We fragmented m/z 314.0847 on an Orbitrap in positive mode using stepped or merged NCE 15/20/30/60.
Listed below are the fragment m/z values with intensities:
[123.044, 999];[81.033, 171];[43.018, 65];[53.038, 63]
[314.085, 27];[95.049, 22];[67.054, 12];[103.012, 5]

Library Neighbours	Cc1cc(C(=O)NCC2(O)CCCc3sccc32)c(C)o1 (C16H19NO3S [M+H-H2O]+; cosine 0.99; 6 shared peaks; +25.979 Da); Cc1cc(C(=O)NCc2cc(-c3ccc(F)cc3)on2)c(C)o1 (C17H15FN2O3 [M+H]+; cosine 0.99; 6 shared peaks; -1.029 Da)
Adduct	[M+H-H2O]+
Neutral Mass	331.0878
Formula	C17H17NO4S
Fragments	123.044 C7H7O2+, 81.033 C5H5O+, 53.038 C4H5+, 43.018 C2H3O+
Groups	amide; alcohol; furan; thiophene
Smiles	Cc1cc(C(=O)NCC(O)(c2ccsc2)c2ccco2)c(C)o1
